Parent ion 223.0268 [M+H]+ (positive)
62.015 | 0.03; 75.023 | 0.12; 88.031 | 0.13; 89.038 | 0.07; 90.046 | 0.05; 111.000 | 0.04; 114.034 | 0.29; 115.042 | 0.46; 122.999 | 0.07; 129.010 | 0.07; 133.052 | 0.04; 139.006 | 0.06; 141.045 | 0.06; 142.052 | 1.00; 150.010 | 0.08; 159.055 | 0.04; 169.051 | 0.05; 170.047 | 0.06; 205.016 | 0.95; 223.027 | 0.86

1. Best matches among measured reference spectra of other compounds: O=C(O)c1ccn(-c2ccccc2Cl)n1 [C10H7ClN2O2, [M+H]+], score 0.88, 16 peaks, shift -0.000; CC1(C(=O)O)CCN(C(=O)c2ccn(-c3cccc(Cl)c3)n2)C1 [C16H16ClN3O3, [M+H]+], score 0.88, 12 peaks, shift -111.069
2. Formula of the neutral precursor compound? C10H7ClN2O2
3. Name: 1-(3-chlorophenyl)-1H-pyrazole-3-carboxylic acid
4. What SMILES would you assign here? O=C(O)c1ccn(-c2cccc(Cl)c2)n1
5. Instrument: Orbitrap ID-X, MSn scans merged into one pseudo-MS2
6. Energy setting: stepped or merged NCE 20/30/40/60
